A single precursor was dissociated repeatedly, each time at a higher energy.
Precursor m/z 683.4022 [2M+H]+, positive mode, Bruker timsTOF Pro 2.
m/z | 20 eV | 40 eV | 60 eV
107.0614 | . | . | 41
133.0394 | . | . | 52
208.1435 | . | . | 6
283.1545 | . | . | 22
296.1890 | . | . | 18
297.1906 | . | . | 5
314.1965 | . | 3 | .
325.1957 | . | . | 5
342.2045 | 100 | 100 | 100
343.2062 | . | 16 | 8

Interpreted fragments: 342.2045 C17H24N7O+; 133.0394 C7H5N2O+; 107.0614 C6H7N2+. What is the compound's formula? C17H23N7O. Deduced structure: CC(Cc1cc(NC(=O)c2cnc3c(c2)nnn3C)[nH]n1)C(C)(C)C.
